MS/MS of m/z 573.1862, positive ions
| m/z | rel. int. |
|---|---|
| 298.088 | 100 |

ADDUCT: [2M+Na]+
FORMULA: C15H17NO2S
FRAGMENTS: 298.088 C15H17NNaO2S+
INSTRUMENT: Bruker timsTOF Pro 2
COLLISION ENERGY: 20 eV
CCS: 237.8
